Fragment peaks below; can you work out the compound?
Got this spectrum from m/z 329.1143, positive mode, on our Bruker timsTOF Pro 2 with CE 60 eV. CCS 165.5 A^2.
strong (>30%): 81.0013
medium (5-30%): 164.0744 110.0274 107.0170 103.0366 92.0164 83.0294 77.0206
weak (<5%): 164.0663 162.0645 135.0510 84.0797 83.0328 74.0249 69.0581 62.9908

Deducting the [M+H]+ adduct from the precursor gives 329.1143 - 1.0073 = 328.1070 Da.
Elemental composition C12H19F3N2O3S (+0.5 ppm, RDBE 3), picked from 66 formulas within 10 ppm.
MS2 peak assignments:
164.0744 C6H14NO2S+, loss of C6H6F3NO
103.0366 C5H5F2+, loss of C7H15FN2O3S
92.0164 C2H6NOS+, loss of C10H14F3NO2
81.0013 CH5O2S+, loss of C11H15F3N2O
77.0206 C3H3F2+, loss of C9H17FN2O3S
Structure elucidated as CC1CCS(=O)(=O)CCN1C(=O)NCC1(C(F)(F)F)CC1; its formula is C12H19F3N2O3S.
